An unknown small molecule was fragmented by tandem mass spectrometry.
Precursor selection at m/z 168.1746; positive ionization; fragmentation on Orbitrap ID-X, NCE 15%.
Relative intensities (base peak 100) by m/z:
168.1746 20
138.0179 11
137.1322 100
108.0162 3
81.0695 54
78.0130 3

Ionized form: [M+H]+. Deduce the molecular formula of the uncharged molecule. C11H21N. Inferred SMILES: CNC1(C)C2CCC(C2)C1(C)C. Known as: N,2,3,3-tetramethylbicyclo[2.2.1]heptan-2-amine. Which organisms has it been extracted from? Wettsteinia inversa.
